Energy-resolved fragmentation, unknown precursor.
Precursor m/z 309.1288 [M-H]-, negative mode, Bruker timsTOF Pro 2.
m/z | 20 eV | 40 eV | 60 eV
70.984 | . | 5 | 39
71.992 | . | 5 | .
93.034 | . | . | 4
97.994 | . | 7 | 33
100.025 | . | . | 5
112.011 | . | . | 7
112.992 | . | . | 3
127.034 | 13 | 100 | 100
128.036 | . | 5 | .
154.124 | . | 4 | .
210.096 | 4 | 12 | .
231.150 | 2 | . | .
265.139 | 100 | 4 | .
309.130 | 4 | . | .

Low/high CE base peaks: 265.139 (C14H21N2OS-) / 127.034 (C5H7N2S-).
Q: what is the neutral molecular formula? C15H22N2O3S
Name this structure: 5-methyl-2-{[2-(3-methylcyclohexyl)acetamido]methyl}-1,3-thiazole-4-carboxylic acid
In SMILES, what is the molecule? Cc1sc(CNC(=O)CC2CCCC(C)C2)nc1C(=O)O
